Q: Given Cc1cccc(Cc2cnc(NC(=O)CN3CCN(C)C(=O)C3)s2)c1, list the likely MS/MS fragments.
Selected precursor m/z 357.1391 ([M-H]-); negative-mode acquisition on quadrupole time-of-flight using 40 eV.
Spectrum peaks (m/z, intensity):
#peak_mz,Abundance
97.993,0.81
107.024,0.05
110.036,0.04
167.093,0.04
167.101,0.06
169.080,0.07
176.056,0.16
195.088,0.43
202.057,0.12
203.064,1.00
272.087,0.03
357.136,0.05
Ion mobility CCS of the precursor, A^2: 198.6
